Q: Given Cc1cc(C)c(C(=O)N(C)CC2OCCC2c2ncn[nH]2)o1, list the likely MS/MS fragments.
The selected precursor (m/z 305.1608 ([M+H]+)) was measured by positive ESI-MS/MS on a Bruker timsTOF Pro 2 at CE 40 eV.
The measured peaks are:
strong (>30%): 123.045
medium (5-30%): 152.082 150.067 122.072
weak (<5%): 110.072 124.087
Collision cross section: 170.2
